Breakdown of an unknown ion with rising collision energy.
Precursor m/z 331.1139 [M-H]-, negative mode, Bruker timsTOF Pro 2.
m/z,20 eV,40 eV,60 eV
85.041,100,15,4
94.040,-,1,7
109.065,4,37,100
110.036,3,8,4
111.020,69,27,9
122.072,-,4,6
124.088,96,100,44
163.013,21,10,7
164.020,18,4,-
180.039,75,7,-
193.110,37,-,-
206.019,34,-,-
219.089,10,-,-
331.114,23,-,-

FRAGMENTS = 206.019 C6H3F3N3O2-; 193.110 C9H13N4O-; 180.039 C5H5F3N3O-; 163.013 C5H2F3N2O-; 124.088 C6H10N3-; 85.041 C3H5N2O-
FORMULA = C12H15F3N6O2
SMILES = CCc1cc(NC(=O)NC(C)c2nc(C(F)(F)F)no2)n(C)n1
NAME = 3-(3-ethyl-1-methyl-1H-pyrazol-5-yl)-1-{1-[3-(trifluoromethyl)-1,2,4-oxadiazol-5-yl]ethyl}urea
